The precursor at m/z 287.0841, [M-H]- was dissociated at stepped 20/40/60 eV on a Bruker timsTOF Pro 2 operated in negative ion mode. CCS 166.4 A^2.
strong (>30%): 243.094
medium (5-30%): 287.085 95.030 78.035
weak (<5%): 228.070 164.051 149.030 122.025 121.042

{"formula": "C15H13FN2O3", "groups": "carboxylic acid, amide, benzene ring, pyridine, aryl fluoride", "smiles": "CC(NC(=O)c1ccnc(C(=O)O)c1)c1ccc(F)cc1"}
